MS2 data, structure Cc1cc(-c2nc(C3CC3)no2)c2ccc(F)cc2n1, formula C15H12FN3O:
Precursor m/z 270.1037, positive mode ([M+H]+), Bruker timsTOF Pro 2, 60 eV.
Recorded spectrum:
• 161.064;100
• 133.045;40
• 160.056;29
• 146.040;24
• 135.048;14
• 120.037;12
• 108.037;9
• 107.029;7
CCS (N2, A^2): 161.7
